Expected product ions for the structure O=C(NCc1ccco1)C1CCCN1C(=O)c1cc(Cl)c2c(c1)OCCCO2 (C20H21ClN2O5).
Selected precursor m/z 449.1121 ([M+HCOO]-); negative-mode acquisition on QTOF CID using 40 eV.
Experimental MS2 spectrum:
(185.034,3)
(185.038,4) "C9H10ClO2-"
(191.046,11) "C9H7N2O3-"
(242.084,2) "C14H12NO3-"
(244.098,28) "C14H14NO3-"
(279.154,2)
(280.075,100) "C14H15ClNO3-"
(306.055,23) "C15H13ClNO4-"
(362.066,4)
(403.108,18) "C20H20ClN2O5-"
